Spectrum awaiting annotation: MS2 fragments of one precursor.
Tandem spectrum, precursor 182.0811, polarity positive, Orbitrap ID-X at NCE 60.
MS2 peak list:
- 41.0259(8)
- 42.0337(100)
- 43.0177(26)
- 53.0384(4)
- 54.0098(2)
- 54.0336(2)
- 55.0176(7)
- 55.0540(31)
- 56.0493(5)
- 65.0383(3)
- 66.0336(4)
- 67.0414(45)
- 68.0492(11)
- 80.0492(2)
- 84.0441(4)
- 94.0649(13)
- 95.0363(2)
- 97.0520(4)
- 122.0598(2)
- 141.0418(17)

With [M+H]+ as the ion type, we get M = 182.0811 - 1.0073 = 181.0738.
Q: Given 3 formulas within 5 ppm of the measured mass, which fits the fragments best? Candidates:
C9H11NO3 -0.4 ppm, 100%
C7H13F2NS +0.8 ppm, 76%
C4H12ClN5O +4.3 ppm, 65%
With C9H11NO3, the peak at m/z 97.0520 becomes C5H7NO+; with C7H13F2NS it stays unassigned.
The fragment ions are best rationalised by C9H11NO3 (delta -0.4 ppm, RDBE 5).
Here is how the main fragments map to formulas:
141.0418 C6H7NO3+, loss of C3H5
94.0649 C6H8N+, loss of C3H4O3
68.0492 C4H6N+, loss of C5H6O3
67.0414 C4H5N+, loss of C5H7O3
55.0540 C4H7+, loss of C5H5NO3
Annotated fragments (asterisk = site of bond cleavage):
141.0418 *Cc1nc(C)c(C(=O)O)o1
55.0540 *CC1CC1
Solution: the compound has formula C9H11NO3 and SMILES Cc1nc(CC2CC2)oc1C(=O)O.
